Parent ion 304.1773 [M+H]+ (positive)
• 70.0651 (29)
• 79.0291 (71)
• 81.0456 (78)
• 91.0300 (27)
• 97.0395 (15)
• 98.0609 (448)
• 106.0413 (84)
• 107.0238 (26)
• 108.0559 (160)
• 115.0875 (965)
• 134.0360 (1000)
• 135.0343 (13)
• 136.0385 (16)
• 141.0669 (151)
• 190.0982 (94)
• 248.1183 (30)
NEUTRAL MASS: 303.1695
FORMULA: C15H21N5O2
FRAGMENTS: 134.0360 C6H4N3O+; 115.0875 C5H11N2O+; 98.0609 C5H8NO+
GROUPS: lactam; nitrile; urea
NAME: 3-(1-tert-butyl-4-cyano-1H-pyrrol-2-yl)-1-[(5-oxopyrrolidin-2-yl)methyl]urea
SMILES: CC(C)(C)n1cc(C#N)cc1NC(=O)NCC1CCC(=O)N1
INSTRUMENT: Bruker timsTOF Pro 2
COLLISION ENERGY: stepped 20/40/60 eV
CCS: 185.7
